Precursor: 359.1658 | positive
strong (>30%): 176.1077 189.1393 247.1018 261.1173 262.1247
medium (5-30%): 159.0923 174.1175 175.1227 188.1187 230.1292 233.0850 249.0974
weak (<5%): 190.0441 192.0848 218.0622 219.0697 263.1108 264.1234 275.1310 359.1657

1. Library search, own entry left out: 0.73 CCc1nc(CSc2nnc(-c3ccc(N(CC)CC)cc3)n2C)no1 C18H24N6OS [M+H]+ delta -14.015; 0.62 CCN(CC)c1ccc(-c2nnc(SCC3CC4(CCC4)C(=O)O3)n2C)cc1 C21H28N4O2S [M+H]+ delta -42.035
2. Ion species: [M+H]+
3. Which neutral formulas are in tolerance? C17H22N6OS (+2.6 ppm), C13H27FN2O6S (+3.2 ppm), C15H28ClFO6 (+7.5 ppm); 71 CHNOPSFCl formulas within 10 ppm
4. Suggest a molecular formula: C17H22N6OS
5. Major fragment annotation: 261.1173 C13H17N4S+, 247.1018 C12H15N4S+, 233.0850 C11H13N4S+
6. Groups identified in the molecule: aniline nitrogen; thioether; benzene ring
7. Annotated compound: N,N-diethyl-4-(4-methyl-5-{[(3-methyl-1,2,4-oxadiazol-5-yl)methyl]sulfanyl}-4H-1,2,4-triazol-3-yl)aniline
8. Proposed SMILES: CCN(CC)c1ccc(-c2nnc(SCc3nc(C)no3)n2C)cc1
9. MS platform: Bruker timsTOF Pro 2
10. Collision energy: 40 eV
11. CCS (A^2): 190.4
